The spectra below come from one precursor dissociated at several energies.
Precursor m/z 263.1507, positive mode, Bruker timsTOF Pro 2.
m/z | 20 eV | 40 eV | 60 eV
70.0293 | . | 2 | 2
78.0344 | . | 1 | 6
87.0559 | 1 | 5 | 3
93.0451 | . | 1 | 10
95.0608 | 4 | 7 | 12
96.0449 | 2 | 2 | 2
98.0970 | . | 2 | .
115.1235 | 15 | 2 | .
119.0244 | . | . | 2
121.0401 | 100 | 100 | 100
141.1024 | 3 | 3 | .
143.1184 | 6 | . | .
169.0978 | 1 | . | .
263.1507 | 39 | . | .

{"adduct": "[M+H]+", "fragments": "121.0401 C6H5N2O+, 115.1235 C6H15N2+, 95.0608 C5H7N2+, 93.0451 C5H5N2+", "formula": "C13H18N4O2", "name": "3-oxo-2-(propan-2-yl)-N-(pyridin-4-yl)piperazine-1-carboxamide", "smiles": "CC(C)C1C(=O)NCCN1C(=O)Nc1ccncc1"}
